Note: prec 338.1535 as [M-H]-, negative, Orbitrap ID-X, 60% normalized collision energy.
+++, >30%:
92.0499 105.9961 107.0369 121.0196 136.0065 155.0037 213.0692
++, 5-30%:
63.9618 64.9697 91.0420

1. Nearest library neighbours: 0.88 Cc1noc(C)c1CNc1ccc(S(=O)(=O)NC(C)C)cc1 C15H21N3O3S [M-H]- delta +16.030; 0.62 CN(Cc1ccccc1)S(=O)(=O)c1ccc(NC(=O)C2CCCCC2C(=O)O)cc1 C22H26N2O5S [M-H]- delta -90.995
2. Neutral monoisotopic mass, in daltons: 339.1617
3. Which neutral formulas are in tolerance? C13H23F2N3O5 (+0.6 ppm), C16H25N3O3S (-2.6 ppm), C16H22FN3O4 (+4.0 ppm), C13H27Cl2N5O (+4.5 ppm); 22 CHNOPSFCl formulas within 5 ppm
4. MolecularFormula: C16H25N3O3S
5. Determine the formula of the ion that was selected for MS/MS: C16H24N3O3S-
6. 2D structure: CC(C)NS(=O)(=O)c1ccc(NC(=O)NC2CCCCC2)cc1
